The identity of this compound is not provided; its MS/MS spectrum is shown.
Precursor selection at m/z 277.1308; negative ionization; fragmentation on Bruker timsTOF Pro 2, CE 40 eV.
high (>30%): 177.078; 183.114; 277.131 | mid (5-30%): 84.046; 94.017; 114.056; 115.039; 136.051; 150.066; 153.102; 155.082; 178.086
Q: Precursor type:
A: [M-H]-
Q: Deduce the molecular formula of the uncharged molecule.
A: C13H18N4O3
Q: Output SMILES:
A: O=C(c1cn[nH]c1)N1CCN(C(=O)C2CCCO2)CC1
